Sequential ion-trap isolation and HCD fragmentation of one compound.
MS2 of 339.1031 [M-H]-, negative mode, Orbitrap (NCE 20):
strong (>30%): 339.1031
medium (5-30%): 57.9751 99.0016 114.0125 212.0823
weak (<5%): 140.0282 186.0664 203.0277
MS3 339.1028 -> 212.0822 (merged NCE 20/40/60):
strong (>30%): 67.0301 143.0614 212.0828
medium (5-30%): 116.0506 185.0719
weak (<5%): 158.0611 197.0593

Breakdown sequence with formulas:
C16H15N6OS- -(C4H5N3S)-> C12H10N3O-
formula: C16H16N6OS
smiles: Cc1nnc(N2CC(NC(=O)c3cccc(-n4cccn4)c3)C2)s1
